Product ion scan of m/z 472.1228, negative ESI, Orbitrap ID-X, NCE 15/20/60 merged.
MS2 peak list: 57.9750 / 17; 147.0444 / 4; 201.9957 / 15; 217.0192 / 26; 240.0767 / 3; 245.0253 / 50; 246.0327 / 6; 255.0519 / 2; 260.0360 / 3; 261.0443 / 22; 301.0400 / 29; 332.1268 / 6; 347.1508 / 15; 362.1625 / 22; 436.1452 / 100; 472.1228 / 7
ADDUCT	[M+Cl]-
FORMULA	C22H23N5O3S
SMILES	COc1cccc2cc(-c3nnc(SCC(=O)Nc4ccccc4C(C)C)n3N)oc12
